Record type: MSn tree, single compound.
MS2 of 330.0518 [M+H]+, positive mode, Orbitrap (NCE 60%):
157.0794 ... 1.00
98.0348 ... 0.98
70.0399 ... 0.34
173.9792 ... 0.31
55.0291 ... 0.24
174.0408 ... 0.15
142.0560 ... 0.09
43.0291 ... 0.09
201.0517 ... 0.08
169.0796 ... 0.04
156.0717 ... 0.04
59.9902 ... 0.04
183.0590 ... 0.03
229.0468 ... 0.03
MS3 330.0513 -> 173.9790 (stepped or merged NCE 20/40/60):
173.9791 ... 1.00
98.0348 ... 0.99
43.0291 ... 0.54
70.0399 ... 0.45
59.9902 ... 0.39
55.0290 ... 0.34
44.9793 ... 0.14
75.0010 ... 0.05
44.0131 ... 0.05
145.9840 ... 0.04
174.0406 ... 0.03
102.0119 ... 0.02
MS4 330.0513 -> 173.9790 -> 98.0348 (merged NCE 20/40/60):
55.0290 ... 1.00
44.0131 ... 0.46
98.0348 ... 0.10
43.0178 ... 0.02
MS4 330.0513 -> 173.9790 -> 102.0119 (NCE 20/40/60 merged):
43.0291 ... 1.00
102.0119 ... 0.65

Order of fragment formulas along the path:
C11H16N5OS3+ -(C7H12N2S)-> C4H4N3OS2+ -(C2OS)-> C2H4N3S+
formula	C11H15N5OS3
smiles	CC(C)(C)c1csc(NC(=O)CSc2nnc(N)s2)n1
